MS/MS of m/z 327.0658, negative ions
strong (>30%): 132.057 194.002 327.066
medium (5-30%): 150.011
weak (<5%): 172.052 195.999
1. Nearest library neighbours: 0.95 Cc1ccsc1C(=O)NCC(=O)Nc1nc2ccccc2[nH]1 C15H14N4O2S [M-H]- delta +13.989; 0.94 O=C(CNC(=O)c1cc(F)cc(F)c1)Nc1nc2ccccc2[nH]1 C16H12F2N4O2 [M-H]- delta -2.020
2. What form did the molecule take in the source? [M-H]-
3. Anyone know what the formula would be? C16H13ClN4O2
4. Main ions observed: 194.002 C9H5ClNO2-, 172.052 C9H6N3O-, 150.011 C8H5ClN-, 132.057 C7H6N3-
5. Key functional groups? amide; benzene ring; imidazole; aryl chloride
6. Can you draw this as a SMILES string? O=C(CNC(=O)c1cccc(Cl)c1)Nc1nc2ccccc2[nH]1
7. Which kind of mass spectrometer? Bruker timsTOF Pro 2
8. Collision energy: 20 eV
9. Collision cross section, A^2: 180.0
